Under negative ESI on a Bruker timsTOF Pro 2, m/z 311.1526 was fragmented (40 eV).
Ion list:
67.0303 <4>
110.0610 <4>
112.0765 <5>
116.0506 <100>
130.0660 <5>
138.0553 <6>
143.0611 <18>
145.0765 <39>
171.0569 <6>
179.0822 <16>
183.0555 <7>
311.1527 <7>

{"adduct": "[M-H]-", "neutral_mass": "312.1586", "formula": "C17H20N4O2", "fragments": "183.0555 C11H7N2O-; 171.0569 C10H7N2O-; 145.0765 C9H9N2-; 143.0611 C9H7N2-; 138.0553 C7H8NO2-; 130.0660 C9H8N-; 116.0506 C8H6N-; 112.0765 C6H10NO-", "smiles": "O=C1CCCCC(C(=O)NCc2ccccc2-n2cccn2)N1", "name": "7-oxo-N-{[2-(1H-pyrazol-1-yl)phenyl]methyl}azepane-2-carboxamide"}
